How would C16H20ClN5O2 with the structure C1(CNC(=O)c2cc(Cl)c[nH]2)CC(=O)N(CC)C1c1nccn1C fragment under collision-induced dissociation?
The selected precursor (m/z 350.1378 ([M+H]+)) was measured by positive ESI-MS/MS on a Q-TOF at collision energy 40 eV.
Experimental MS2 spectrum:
[
- 83.0613 [24] "C4H7N2+"
- 96.0451 [11] "C5H6NO+"
- 112.0765 [8] "C6H10NO+"
- 121.0767 [10] "C7H9N2+"
- 124.0764 [100] "C7H10NO+"
- 127.9905 [3] "C5H3ClNO+"
- 133.0767 [8] "C8H9N2+"
- 135.0921 [3] "C8H11N2+"
- 149.0719 [27]
- 161.0717 [7] "C9H9N2O+"
- 178.0981 [17] "C9H12N3O+"
- 194.1292 [8] "C10H16N3O+"
- 204.0771 [3] "C10H10N3O2+"
- 206.1292 [7] "C11H16N3O+"
]
CCS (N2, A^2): 183.0
